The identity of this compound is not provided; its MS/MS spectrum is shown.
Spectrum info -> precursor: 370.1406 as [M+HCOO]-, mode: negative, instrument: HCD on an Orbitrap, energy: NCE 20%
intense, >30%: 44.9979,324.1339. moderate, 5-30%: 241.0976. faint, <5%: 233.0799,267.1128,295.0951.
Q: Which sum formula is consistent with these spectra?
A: C18H19N3O3
Q: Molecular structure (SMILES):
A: CNC(=O)c1cc(C(=O)NC2CC2)cn(Cc2ccccc2)c1=O
